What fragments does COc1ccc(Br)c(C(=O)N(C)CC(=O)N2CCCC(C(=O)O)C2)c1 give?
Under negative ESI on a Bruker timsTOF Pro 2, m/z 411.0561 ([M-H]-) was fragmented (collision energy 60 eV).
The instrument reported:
78.919 : 100; 128.073 : 44; 166.074 : 23; 98.016 : 4
Collision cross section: 182.1
